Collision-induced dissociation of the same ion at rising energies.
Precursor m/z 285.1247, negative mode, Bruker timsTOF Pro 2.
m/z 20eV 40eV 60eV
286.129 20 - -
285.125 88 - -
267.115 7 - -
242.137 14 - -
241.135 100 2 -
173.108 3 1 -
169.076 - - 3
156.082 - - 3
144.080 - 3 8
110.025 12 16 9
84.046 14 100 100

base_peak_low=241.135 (C15H17N2O-); base_peak_high=84.046 (C4H6NO-)
Question: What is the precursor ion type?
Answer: [M-H]-
Question: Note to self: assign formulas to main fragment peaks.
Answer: 241.135 C15H17N2O-; 110.025 C5H4NO2-; 84.046 C4H6NO-
Question: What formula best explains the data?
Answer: C16H18N2O3
Question: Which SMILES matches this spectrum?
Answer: Cc1ccc2c(CCNC(=O)C3CC3C(=O)O)c[nH]c2c1
